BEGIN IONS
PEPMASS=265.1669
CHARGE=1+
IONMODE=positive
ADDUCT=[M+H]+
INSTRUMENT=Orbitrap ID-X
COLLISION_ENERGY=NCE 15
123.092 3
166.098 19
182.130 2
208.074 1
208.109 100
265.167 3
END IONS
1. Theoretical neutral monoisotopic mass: 264.1586
2. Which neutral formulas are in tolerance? C10H21FN4O3 (-0.5 ppm), C11H25N2O3P (-2.5 ppm), C12H25ClN2O2 (-3.2 ppm), C13H20N4O2 (+3.8 ppm)
3. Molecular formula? C13H20N4O2
4. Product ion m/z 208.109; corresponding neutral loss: C3H7N
5. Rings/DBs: 6
6. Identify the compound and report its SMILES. Cc1nc(CC2CCN(C(=O)NC3CC3)CC2)no1
